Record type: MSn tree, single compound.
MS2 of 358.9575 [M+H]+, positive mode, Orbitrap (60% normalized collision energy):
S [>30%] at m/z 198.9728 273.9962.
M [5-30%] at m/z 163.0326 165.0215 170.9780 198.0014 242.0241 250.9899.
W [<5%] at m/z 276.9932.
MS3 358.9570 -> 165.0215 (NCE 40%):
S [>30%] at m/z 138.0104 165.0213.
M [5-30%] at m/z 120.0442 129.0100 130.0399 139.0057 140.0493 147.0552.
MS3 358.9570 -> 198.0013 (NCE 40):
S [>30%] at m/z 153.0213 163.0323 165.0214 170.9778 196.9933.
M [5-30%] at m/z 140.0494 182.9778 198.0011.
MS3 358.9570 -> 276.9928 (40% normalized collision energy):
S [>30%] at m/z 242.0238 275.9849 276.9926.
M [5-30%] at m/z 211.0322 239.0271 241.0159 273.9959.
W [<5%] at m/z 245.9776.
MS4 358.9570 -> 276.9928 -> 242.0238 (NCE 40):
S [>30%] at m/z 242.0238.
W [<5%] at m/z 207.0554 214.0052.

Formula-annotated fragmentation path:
C14H10Cl3N2OS+ -(CH3ClS)-> C13H7Cl2N2O+ -(Cl)-> C13H7ClN2O+
- Which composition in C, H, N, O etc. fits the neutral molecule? C14H9Cl3N2OS
- Chemical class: Organic oxygen compounds > Organooxygen compounds > Ethers
- Structure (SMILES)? CSc1nc2cc(Oc3cccc(Cl)c3Cl)c(Cl)cc2[nH]1
- Name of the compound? Triclabendazole
